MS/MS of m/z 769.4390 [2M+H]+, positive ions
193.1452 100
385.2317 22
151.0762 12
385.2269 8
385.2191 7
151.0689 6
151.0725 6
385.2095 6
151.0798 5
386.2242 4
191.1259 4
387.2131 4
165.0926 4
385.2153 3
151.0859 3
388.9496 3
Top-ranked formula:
C21H28N4O3
Enter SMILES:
COc1ccc(OC)c(CCC(=O)N2CCC(c3n[nH]c(C4CC4)n3)CC2)c1
What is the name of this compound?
1-[4-(5-cyclopropyl-1H-1,2,4-triazol-3-yl)piperidin-1-yl]-3-(2,5-dimethoxyphenyl)propan-1-one
Instrument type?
Bruker timsTOF Pro 2
CE:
60 eV
CCS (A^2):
282.8
